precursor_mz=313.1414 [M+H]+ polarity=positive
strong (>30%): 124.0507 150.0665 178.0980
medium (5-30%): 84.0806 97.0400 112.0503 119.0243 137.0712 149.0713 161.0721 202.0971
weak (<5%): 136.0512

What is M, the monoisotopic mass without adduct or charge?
312.1335
Predicted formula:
C15H16N6O2
Best-matching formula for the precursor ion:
C15H17N6O2+
Fragment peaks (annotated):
202.0971 C11H12N3O+; 178.0980 C9H12N3O+; 150.0665 C7H8N3O+; 124.0507 C5H6N3O+; 84.0806 C5H10N+
Diagnostic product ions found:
84.0806 = tetrahydropyridinium (piperidine type)
Give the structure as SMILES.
N#Cc1c[nH]c(C(=O)NC2CCCN(c3ncc[nH]c3=O)C2)c1
Which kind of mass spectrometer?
Bruker timsTOF Pro 2
Collision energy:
40 eV
Collision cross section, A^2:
178.1
